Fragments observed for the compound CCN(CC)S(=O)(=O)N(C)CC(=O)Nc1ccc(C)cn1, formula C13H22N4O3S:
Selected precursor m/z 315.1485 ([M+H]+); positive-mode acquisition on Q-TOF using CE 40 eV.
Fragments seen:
big peaks, 30-100%: 92.050 [C6H6N+], 119.061 [C7H7N2+], 135.056 [C7H7N2O+], 171.023 [C6H7N2O2S+] | mid-size peaks, 5-30%: 107.061 [C6H7N2+], 108.012 [C2H6NO2S+], 109.076 [C6H9N2+], 121.076 [C7H9N2+], 136.043 [C4H10NO2S+], 149.072 [C8H9N2O+], 150.103 [C8H12N3+], 173.019, 178.097 [C9H12N3O+], 179.093 | small peaks, 0-5%: 80.050 [C5H6N+], 124.007
CCS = 171.0
